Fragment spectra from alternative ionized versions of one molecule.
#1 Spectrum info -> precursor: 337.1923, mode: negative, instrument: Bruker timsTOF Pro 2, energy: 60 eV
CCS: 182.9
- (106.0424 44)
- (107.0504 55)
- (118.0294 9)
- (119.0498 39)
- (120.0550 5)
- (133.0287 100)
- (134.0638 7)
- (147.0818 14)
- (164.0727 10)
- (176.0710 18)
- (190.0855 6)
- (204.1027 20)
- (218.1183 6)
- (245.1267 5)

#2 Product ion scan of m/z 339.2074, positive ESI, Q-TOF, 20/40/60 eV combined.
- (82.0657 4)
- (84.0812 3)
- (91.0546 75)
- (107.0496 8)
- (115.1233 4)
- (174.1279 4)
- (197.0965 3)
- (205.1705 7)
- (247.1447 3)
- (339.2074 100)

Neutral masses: 338.1996 from 337.1923 as [M-H]-, 338.2001 from 339.2074 as [M+H]+.
Formula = C21H26N2O2
Fragments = from the [M+H]+ precursor, 205.1705 C13H21N2+; 174.1279 C12H16N+; 107.0496 C7H7O+; 91.0546 C7H7+; 82.0657 C5H8N+
Smiles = C1(CN(C)C(=O)Cc2cccc(O)c2)CCN(Cc2ccccc2)C1
Name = N-[(1-benzylpyrrolidin-3-yl)methyl]-2-(3-hydroxyphenyl)-N-methylacetamide
